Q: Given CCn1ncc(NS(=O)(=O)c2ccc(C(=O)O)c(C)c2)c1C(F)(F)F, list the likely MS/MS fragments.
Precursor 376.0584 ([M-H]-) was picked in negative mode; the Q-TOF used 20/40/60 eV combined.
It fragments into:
**big peaks (above 30% of base peak)** 303.0300,376.0590
**mid-size peaks (5-30%)** 107.0509,135.0450,151.0398,199.0075,244.0900,356.0531
